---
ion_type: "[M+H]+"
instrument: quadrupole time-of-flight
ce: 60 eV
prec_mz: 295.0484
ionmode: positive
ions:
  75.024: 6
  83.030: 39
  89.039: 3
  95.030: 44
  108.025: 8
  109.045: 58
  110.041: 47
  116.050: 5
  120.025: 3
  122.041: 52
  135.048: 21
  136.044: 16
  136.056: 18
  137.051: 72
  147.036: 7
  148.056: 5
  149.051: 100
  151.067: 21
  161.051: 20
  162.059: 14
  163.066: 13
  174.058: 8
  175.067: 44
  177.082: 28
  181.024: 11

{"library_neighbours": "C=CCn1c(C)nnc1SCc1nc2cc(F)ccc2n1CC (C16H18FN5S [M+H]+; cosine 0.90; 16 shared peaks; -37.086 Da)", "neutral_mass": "294.0409", "formula": "C12H11FN4S2", "fragments": "177.082 C10H10FN2+, 175.067 C10H8FN2+, 161.051 C9H6FN2+, 151.067 C8H8FN2+, 149.051 C8H6FN2+, 137.051 C7H6FN2+, 136.044 C7H5FN2+, 109.045 C7H6F+", "smiles": "CCn1c(CSc2nncs2)nc2cc(F)ccc21"}
